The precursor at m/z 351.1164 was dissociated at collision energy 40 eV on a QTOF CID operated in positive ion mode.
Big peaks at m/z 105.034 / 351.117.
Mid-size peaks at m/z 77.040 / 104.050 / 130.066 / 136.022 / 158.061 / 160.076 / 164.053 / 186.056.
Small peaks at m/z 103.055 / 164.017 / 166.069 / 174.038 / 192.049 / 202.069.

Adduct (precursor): [M+H]+
Molecular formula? C20H18N2O2S
Top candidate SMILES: Cc1nc(-c2ccccc2)oc1C(=O)N1CCCSc2ccccc21
Exam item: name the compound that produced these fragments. 5-(4-methyl-2-phenyl-1,3-oxazole-5-carbonyl)-2,3,4,5-tetrahydro-1,5-benzothiazepine
